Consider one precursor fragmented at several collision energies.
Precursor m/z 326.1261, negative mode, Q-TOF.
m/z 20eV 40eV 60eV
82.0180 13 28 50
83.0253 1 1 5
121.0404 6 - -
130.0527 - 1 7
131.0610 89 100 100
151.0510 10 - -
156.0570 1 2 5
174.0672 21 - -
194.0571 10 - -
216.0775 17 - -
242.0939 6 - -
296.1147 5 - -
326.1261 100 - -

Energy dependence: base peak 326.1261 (C16H16N5O3-) at low CE -> 131.0610 (C8H7N2-) at high CE.
Adduct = [M-H]-
Formula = C16H17N5O3
Smiles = Cc1ccn2ncc(C(=O)NC3COCC3Oc3cn[nH]c3)c2c1
